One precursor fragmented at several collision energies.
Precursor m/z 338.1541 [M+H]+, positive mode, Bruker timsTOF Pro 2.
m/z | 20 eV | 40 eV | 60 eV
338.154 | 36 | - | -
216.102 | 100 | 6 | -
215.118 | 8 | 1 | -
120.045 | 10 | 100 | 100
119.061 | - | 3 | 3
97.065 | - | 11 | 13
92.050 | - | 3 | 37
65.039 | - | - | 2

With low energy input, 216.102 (C13H14NO2+) is the prominent product ion; with high energy input, 120.045 (C7H6NO+) is.
1. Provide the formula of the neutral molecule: C16H23N3O3S
2. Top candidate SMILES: CN(C)S(C)(=O)=NC(=O)c1ccc(NC(=O)C2CC2(C)C)cc1
